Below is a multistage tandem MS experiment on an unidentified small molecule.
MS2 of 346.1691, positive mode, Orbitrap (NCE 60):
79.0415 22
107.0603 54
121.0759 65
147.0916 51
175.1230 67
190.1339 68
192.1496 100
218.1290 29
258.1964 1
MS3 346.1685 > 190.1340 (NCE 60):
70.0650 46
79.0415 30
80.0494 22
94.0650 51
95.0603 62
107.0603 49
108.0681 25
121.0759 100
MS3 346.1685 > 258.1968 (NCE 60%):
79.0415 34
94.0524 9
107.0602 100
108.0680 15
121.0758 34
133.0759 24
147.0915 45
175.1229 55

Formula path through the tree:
C17H24N5OS+ -(C6H8N2OS)-> C11H16N3+
{"adduct": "[M+H]+", "formula": "C17H23N5OS", "smiles": "CCCc1nnsc1C(=O)NCC1CCN(c2ccncc2)CC1"}
